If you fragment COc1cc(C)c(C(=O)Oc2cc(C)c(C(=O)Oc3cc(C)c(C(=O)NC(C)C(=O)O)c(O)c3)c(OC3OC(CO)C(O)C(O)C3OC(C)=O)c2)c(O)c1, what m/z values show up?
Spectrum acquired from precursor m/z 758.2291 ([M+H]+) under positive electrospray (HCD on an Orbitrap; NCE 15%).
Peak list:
[315.087:100] (C17H15O6+);[205.071:77] (C8H13O6+);[187.060:16] (C8H11O5+);[169.050:14] (C8H9O4+);[165.055:62] (C9H9O3+);[151.039:13] (C8H7O3+);[127.039:12] (C6H7O3+);[109.028:22] (C6H5O2+)
